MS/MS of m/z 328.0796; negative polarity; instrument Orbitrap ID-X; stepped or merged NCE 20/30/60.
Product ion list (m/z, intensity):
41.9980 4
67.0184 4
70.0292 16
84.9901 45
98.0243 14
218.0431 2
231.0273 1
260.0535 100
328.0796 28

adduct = [M-H]-
formula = C15H14F3NO4
groups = amide; alcohol; benzene ring; furan; trifluoromethyl
smiles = CC(O)(CNC(=O)c1ccc(OC(F)(F)F)cc1)c1ccco1
